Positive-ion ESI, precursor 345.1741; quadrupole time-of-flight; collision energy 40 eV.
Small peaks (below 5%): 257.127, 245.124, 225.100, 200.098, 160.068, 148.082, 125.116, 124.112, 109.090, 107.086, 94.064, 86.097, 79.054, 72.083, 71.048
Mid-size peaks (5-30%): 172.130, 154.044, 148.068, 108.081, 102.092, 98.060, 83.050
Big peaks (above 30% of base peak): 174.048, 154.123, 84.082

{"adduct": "[M+H]+", "formula": "C15H22F2N4O3", "smiles": "CC1(C)CN(C(=O)Nc2ccn(CC(F)F)n2)CC2(CCOC2)O1"}
